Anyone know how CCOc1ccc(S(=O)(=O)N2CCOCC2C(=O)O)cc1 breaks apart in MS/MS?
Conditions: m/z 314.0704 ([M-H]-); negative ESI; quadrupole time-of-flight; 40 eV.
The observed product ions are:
{"peaks": [[92.026,8,"C6H4O-"],[93.033,5,"C6H5O-"],[106.042,55,"C7H6O-"],[108.021,21],[121.065,38,"C8H9O-"],[155.989,16,"C6H4O3S-"],[171.983,21],[185.028,74,"C8H9O3S-"],[201.023,11],[226.054,100,"C10H12NO3S-"]]}
Ion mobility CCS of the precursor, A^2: 174.7
